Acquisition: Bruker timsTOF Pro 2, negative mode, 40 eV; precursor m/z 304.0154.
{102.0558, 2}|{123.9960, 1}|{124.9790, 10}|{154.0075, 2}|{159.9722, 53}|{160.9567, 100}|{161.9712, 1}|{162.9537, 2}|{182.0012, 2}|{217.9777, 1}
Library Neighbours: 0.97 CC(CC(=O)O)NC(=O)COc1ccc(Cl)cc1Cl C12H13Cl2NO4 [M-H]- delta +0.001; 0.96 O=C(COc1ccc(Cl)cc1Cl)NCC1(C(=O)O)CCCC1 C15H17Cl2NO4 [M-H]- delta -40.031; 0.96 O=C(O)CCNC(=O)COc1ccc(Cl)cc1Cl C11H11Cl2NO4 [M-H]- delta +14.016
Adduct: [M-H]-
Formula: C12H13Cl2NO4
Fragments: 160.9567 C6H3Cl2O-, 124.9790 C6H2ClO-
Name: 3-[2-(2,4-dichlorophenoxy)acetamido]-2-methylpropanoic acid
Smiles: CC(CNC(=O)COc1ccc(Cl)cc1Cl)C(=O)O
